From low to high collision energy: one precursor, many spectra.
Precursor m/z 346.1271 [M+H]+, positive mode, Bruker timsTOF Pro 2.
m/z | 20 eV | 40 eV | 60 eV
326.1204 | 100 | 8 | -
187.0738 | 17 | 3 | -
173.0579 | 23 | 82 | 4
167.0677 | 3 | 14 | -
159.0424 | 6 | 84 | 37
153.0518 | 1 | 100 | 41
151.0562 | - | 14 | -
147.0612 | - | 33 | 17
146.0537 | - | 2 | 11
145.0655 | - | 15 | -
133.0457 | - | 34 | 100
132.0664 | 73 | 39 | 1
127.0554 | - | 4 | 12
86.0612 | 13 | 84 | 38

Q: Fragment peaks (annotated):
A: 326.1204 C16H18F2NO4+, 187.0738 C10H10F3+, 173.0579 C9H8F3+, 159.0424 C8H6F3+, 132.0664 C5H10NO3+, 86.0612 C4H8NO+
Q: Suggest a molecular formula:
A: C16H18F3NO4
Q: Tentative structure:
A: CC(CC(=O)N1CCOCC1C(=O)O)c1ccccc1C(F)(F)F
